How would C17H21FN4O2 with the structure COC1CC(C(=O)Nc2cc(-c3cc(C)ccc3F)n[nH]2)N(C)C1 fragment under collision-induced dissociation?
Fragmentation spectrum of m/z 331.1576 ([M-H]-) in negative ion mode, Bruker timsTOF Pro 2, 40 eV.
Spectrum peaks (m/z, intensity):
- s [above 30% of base peak]: 190.0787 [C10H9FN3-] 216.0585 [C11H7FN3O-]
- m [5-30%]: 299.1317 [C16H16FN4O-] 297.1163 [C16H14FN4O-] 331.1594 [C17H20FN4O2-] 283.0999 [C15H12FN4O-] 189.0708
Ion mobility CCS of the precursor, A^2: 186.9
